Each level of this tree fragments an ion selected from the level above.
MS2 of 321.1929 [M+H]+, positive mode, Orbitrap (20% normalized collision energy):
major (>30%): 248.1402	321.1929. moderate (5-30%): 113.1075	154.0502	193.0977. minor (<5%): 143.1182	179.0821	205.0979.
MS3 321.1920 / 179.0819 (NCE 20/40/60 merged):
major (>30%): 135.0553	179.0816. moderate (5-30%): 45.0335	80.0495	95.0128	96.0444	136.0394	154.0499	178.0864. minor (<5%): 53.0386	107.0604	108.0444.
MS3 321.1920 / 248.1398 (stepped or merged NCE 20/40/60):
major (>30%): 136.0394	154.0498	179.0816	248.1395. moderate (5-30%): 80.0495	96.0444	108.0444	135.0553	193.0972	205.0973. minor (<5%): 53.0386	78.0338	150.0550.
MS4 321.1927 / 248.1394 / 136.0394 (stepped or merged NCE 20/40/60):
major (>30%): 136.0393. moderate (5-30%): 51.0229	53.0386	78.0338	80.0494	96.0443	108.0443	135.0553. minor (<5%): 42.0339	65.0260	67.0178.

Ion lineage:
C16H25N4O3+, minus C7H14N2O gives C9H11N2O2+
C16H25N4O3+, minus C3H7NO gives C13H18N3O2+, minus C6H12N2 gives C7H6NO2+
Formula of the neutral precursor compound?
C16H24N4O3
Any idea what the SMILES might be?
CCNC(=O)CN1CCCN(C(=O)c2cccn(C)c2=O)CC1
Title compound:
N-ethyl-2-[4-(1-methyl-2-oxo-1,2-dihydropyridine-3-carbonyl)-1,4-diazepan-1-yl]acetamide
